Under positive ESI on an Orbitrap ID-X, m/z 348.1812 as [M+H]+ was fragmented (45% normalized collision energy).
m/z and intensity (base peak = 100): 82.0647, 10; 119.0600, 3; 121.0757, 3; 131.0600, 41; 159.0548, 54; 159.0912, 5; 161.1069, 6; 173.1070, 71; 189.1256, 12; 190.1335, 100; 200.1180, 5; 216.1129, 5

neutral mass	347.1746
precursor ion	C20H22N5O+
fragments	190.1335 C11H16N3+, 189.1256 C11H15N3+, 173.1070 C11H13N2+, 161.1069 C10H13N2+, 159.0912 C10H11N2+, 159.0548 C9H7N2O+, 131.0600 C8H7N2+, 82.0647 C5H8N+
formula	C20H21N5O
rdbe	13
groups	amide, aniline nitrogen, benzene ring, pyridine, pyrrolidine, pyrazole
smiles	O=C(Cc1[nH]nc2ccccc12)N1Cc2ncccc2N2CCCC2C1
